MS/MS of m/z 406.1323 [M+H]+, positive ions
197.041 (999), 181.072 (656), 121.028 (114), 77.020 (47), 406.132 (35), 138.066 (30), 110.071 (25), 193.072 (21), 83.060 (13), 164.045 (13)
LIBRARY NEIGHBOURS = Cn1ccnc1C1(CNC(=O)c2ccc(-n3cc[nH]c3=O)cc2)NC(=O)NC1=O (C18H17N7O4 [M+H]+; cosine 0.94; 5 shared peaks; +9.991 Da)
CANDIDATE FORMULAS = C17H25Cl2F4NO (+0.2 ppm), C18H17F2N5O4 (+0.4 ppm), C18H23ClF3N3S (-0.8 ppm), C12H22ClF6N3O3 (-0.9 ppm), C21H24FNO2S2 (+4.4 ppm); 75 CHNOPSFCl formulas within 5 ppm
FORMULA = C18H17F2N5O4
FRAGMENTS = 197.041 C10H7F2O2+, 181.072 C7H9N4O2+, 138.066 C6H8N3O+, 121.028 C7H5O2+, 77.020 C3H3F2+
SMILES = Cn1ccnc1C1(CNC(=O)c2ccc(OC3CC3(F)F)cc2)NC(=O)NC1=O
INSTRUMENT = Orbitrap ID-X
COLLISION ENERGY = 30% (normalized)
